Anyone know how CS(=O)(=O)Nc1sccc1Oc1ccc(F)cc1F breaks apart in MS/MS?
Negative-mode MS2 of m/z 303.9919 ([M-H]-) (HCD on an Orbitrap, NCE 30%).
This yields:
**over 30%** 206.0071	78.9853
**5 to 30%** 204.9993	111.9856	63.9618
**up to 5%** 303.9908	220.0228	93.9750
